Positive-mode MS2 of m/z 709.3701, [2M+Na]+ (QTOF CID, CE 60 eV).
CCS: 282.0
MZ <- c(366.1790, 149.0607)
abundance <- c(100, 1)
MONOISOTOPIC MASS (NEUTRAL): 343.1896. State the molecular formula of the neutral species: C19H25N3O3. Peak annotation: 366.1790 C19H25N3NaO3+. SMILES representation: CCN(Cc1cccc2c1OCCO2)C(=O)c1cc(C(C)C)n(C)n1.
